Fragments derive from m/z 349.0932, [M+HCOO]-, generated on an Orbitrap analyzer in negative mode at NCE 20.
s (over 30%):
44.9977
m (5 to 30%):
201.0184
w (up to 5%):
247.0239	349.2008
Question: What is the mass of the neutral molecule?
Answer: 304.0947
Question: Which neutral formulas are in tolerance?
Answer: C16H16O6 (+1.0 ppm), C10H9FN10O (+1.7 ppm), C11H19F3O4S (-2.0 ppm), C12H20F4S2 (+2.4 ppm), C9H22ClFN4S2 (-2.8 ppm); 28 CHNOPSFCl formulas within 5 ppm
Question: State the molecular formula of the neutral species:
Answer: C16H16O6
Question: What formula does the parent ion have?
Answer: C17H17O8-
Question: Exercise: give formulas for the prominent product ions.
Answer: 201.0184 C11H5O4-
Question: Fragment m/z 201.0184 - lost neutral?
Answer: C6H12O4
Question: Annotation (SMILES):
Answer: C(O)(COc1c2ccoc2cc2oc(=O)ccc12)C(C)(C)O
Question: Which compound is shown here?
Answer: Oxypeucedanin
Question: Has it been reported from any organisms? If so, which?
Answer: Prangos pabularia, Prangos latiloba, Prangos bucharica, Angelica dahurica, among others
